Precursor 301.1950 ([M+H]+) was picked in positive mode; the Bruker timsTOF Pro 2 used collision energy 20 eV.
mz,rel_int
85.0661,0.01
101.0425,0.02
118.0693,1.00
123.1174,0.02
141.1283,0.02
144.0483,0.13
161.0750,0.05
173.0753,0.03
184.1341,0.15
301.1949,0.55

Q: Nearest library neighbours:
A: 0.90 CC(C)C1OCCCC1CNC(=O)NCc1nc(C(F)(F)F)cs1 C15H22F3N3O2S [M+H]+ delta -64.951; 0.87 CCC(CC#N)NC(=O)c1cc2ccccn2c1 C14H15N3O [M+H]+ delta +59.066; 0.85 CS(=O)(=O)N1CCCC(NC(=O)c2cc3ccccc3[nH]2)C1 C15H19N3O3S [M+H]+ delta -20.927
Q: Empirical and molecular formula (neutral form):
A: C15H28N2O2S
Q: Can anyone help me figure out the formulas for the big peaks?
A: 184.1341 C10H18NO2+; 161.0750 C6H13N2OS+; 144.0483 C6H10NOS+; 118.0693 C5H12NS+
Q: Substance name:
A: N-{[2-(propan-2-yl)oxan-3-yl]methyl}-1,4-thiazepane-4-carboxamide
Q: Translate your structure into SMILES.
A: CC(C)C1OCCCC1CNC(=O)N1CCCSCC1
